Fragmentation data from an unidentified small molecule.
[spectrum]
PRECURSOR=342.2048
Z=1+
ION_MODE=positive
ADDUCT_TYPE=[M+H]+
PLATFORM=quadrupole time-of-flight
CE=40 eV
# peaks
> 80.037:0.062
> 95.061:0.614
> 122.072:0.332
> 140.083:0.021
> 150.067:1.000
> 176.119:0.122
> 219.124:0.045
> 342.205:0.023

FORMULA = C17H23N7O
SMILES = c1nc(N(C)C)cnc1C(=O)N1CCCC(c2nnc3n2CCC3)C1
NAME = N,N-dimethyl-5-(3-{5H,6H,7H-pyrrolo[2,1-c][1,2,4]triazol-3-yl}piperidine-1-carbonyl)pyrazin-2-amine
